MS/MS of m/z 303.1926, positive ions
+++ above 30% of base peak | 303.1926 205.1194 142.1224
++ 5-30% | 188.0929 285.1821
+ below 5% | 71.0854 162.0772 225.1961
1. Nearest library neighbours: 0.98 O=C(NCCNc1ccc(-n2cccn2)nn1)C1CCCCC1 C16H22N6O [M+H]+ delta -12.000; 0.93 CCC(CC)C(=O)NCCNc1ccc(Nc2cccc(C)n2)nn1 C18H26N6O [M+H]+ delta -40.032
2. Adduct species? [M+H]+
3. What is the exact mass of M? 302.1855
4. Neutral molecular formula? C15H22N6O
5. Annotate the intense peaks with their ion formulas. 285.1821 C15H21N6+, 205.1194 C9H13N6+, 188.0929 C9H10N5+, 142.1224 C8H16NO+, 71.0854 C5H11+
6. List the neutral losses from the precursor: H2O (water) to 285.1821
7. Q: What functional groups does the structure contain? amide; pyrazole
8. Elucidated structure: CCC(CC)C(=O)NCCNc1ccc(-n2cccn2)nn1
9. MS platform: Orbitrap ID-X
10. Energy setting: 20% (normalized)
